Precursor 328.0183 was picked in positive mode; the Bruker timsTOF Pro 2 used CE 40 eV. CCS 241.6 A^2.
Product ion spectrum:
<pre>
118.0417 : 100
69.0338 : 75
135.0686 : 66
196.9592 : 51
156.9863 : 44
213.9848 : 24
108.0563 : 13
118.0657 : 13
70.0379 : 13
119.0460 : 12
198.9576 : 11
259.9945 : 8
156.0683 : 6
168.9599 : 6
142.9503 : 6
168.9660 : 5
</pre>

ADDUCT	[M+H]+
FORMULA	C13H14BrNO4
SMILES	O=C(NCC(Oc1ccc(Br)cc1)C(=O)O)C1CC1
